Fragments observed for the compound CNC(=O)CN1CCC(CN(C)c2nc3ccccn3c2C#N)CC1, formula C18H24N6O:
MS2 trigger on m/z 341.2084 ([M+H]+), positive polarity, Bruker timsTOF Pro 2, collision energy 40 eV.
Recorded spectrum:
82.065 5
95.073 3
98.097 4
101.071 7
108.081 3
110.097 70
138.092 3
169.134 100
185.083 5
239.129 2
CCS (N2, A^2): 184.9
